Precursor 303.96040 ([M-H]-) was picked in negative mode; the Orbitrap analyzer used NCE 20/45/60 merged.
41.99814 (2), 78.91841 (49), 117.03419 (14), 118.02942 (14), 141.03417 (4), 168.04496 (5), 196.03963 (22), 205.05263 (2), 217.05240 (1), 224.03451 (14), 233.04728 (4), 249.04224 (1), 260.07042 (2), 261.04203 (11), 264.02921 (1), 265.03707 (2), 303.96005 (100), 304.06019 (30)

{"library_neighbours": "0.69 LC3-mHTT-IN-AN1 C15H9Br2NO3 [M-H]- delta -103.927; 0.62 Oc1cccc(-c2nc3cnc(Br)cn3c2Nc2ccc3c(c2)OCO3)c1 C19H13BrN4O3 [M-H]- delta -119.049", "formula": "C13H8BrNO3", "smiles": "Oc1ccc(-c2nc3cc(O)cc(Br)c3o2)cc1"}
